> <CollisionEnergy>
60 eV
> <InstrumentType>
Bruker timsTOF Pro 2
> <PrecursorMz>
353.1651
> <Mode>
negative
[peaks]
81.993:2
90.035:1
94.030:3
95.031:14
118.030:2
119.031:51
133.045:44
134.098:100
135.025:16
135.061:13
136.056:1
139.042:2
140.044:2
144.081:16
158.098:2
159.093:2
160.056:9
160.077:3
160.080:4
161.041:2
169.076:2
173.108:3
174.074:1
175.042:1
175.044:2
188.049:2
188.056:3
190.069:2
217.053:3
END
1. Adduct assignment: [M-H]-
2. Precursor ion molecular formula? C21H22FN2O2-
3. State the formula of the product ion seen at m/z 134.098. C9H12N-
4. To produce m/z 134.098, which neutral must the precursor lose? C12H10FNO2
5. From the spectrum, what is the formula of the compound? C21H23FN2O2
6. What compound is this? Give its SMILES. Cc1cc(C)c(NC(=O)CNC(=O)C2(c3ccc(F)cc3)CC2)c(C)c1
